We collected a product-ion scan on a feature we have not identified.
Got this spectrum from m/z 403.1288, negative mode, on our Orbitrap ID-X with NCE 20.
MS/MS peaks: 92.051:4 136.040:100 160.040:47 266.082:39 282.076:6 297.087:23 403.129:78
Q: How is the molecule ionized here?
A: [M-H]-
Q: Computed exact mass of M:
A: 404.1372
Q: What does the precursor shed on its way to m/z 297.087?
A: C7H6O
Q: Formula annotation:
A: C23H20N2O5
Q: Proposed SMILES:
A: O=C(O)c1ccc(NC(=O)C(Cc2ccc(O)cc2)NC(=O)c2ccccc2)cc1
Q: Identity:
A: bentiromide
